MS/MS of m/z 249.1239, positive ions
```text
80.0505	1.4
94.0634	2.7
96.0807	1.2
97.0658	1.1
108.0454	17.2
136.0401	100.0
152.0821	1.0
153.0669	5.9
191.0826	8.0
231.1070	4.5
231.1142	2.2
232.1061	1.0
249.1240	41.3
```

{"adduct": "[M+H-H2O]+", "formula": "C13H18N2O4", "smiles": "CC1(CO)CC(O)CN1C(=O)c1ncoc1C1CC1", "instrument": "Bruker timsTOF Pro 2", "collision_energy": "20 eV", "ccs": "153.9"}
